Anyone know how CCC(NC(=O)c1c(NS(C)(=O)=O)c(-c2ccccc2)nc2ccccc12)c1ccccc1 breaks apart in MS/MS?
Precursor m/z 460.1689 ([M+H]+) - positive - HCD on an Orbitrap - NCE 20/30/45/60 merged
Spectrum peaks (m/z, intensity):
91.054 286
218.085 999
219.092 611
220.100 738
247.087 312
262.099 192
325.065 708
460.170 229
